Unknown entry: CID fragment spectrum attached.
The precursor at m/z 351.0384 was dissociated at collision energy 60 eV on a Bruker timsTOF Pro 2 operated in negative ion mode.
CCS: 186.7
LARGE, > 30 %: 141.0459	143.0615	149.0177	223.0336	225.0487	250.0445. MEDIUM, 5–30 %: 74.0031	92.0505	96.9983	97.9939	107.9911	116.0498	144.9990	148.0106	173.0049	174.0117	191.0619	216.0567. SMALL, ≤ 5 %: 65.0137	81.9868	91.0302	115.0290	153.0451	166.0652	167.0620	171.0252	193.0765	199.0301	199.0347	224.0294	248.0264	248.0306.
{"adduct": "[M-H]-", "formula": "C17H12N4OS2", "smiles": "O=C(Nc1nccs1)c1cn(-c2ccccc2)nc1-c1cccs1", "name": "1-phenyl-N-(1,3-thiazol-2-yl)-3-(thiophen-2-yl)-1H-pyrazole-4-carboxamide"}
